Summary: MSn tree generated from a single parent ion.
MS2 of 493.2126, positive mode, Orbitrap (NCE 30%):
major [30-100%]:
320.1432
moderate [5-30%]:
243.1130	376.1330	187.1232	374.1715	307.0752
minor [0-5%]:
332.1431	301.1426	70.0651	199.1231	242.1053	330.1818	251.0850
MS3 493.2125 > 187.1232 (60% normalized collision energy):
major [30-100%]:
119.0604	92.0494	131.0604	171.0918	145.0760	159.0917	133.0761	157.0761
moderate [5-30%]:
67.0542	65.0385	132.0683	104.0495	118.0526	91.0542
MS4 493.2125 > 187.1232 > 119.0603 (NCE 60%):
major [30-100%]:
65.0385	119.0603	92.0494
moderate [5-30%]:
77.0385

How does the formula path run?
C23H33N4O6S+ -(C11H18N2O6S)-> C12H15N2+ -(C5H8)-> C7H7N2+
adduct	[M+H]+
formula	C23H32N4O6S
smiles	O=C(CN1C(=O)C2CCCCN2c2ccc(S(=O)(=O)N3CCCC3)cc21)NCC1COCCO1
